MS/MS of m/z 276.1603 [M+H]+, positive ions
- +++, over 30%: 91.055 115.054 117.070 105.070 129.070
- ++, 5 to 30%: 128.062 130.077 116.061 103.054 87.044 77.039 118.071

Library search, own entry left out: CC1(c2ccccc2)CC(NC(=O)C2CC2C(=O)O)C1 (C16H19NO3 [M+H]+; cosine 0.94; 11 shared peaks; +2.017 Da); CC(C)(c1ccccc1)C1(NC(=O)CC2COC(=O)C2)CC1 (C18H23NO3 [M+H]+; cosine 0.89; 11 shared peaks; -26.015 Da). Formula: C16H21NO3. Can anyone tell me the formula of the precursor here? C16H22NO3+. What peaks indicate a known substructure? 91.055 = benzyl/tropylium, 77.039 = phenyl. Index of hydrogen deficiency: 7. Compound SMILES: CCC1c2ccccc2CCN1C(=O)C1COCCO1. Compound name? 2-(1,4-dioxane-2-carbonyl)-1-ethyl-1,2,3,4-tetrahydroisoquinoline. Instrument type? Bruker timsTOF Pro 2. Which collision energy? 60 eV. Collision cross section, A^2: 161.4.
